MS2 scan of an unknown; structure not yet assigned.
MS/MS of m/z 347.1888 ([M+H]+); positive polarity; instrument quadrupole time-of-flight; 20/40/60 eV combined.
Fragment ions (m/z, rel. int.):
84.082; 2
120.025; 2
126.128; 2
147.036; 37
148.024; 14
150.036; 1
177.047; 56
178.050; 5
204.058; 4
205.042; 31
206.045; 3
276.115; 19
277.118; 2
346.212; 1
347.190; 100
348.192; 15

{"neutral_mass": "346.1805", "precursor_ion": "C18H24FN4O2+", "fragments": "205.042 C10H6FN2O2+, 177.047 C9H6FN2O+, 147.036 C8H4FN2+", "formula": "C18H23FN4O2", "rdbe": "9", "groups": "amide; tertiary amine; benzene ring; pyrrolidine; pyrimidine; aryl fluoride", "smiles": "CC(CNC(=O)Cn1cnc2ccc(F)cc2c1=O)CN1CCCC1"}
